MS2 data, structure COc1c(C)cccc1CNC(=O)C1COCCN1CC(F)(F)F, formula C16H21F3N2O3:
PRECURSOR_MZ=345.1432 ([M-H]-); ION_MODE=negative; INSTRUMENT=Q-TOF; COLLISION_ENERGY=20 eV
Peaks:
157.053, 5; 181.072, 5; 183.091, 13; 183.097, 7; 223.090, 10; 226.112, 23; 241.123, 6; 241.135, 23; 255.122, 11; 258.113, 5; 285.125, 100; 305.127, 6
